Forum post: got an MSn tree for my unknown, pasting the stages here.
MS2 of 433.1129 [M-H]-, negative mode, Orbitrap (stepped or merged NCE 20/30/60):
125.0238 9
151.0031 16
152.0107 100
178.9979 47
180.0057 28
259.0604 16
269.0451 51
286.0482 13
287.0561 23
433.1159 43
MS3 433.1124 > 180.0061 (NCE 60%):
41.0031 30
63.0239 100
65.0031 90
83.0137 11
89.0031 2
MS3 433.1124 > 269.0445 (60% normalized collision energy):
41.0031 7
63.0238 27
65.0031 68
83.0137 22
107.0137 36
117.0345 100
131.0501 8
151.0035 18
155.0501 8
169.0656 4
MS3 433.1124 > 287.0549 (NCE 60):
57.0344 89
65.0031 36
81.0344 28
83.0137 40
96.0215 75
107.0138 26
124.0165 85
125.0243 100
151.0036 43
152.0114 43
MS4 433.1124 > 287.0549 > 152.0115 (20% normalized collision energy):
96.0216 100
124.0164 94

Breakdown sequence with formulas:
C21H21O10- -(C13H17O5)-> C8H4O5-
C21H21O10- -(C6H12O5)-> C15H9O5-
C21H21O10- -(C6H10O4)-> C15H11O6- -(C8H7O2)-> C7H4O4-
Predicted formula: C21H22O10
Is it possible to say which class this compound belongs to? Flavonoid glycosides
npclassifier: Shikimates and Phenylpropanoids; Flavonoids
Output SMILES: CC1OC(OC2C(=O)c3c(O)cc(O)cc3OC2c2ccc(O)cc2)C(O)C(O)C1O
Which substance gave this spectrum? Isoengeletin
